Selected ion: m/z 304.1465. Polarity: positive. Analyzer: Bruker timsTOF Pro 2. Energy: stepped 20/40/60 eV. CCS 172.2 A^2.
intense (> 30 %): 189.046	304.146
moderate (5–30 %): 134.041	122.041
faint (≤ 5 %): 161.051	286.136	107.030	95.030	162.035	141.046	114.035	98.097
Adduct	[M+H]+
Formula	C16H18FN3O2
Smiles	CC1CC(O)CCN1C(=O)c1cnn(-c2ccccc2F)c1
Name	(2S,4S)-1-[1-(2-fluorophenyl)-1H-pyrazole-4-carbonyl]-2-methylpiperidin-4-ol
